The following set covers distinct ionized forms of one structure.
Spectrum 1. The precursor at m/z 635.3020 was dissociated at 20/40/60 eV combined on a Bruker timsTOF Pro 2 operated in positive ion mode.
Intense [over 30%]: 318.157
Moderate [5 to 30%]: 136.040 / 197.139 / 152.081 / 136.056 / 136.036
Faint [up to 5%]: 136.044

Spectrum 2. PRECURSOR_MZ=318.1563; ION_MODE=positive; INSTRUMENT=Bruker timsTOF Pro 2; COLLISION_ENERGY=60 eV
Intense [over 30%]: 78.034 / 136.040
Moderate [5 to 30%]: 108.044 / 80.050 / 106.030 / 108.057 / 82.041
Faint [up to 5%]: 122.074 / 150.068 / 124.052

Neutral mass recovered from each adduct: 317.1474 from 635.3020 as [2M+H]+, 317.1490 from 318.1563 as [M+H]+.
Q: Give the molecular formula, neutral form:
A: C15H19N5O3
Q: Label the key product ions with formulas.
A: from the [M+H]+ precursor, 136.040 C7H6NO2+, 108.044 C6H6NO+, 106.030 C6H4NO+, 80.050 C5H6N+, 78.034 C5H4N+
Q: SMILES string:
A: COc1ncccc1C(=O)N(C)CC1OCCC1c1ncn[nH]1
